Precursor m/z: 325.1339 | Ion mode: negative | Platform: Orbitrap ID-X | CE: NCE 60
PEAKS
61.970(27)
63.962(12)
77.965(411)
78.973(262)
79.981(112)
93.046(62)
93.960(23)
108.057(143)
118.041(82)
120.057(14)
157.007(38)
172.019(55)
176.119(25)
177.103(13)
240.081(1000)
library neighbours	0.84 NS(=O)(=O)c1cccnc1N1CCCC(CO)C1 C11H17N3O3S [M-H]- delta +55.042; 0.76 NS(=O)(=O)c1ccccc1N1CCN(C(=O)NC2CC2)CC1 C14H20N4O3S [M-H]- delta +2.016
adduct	[M-H]-
formula	C14H22N4O3S
fragments	240.081 C10H14N3O2S-, 172.019 C5H6N3O2S-, 157.007 C5H5N2O2S-, 93.046 C5H5N2-, 79.981 H2NO2S-, 78.973 HNO2S-, 77.965 NO2S-
smiles	CC(C)NC(=O)NS(=O)(=O)c1cnccc1N1CCCCC1
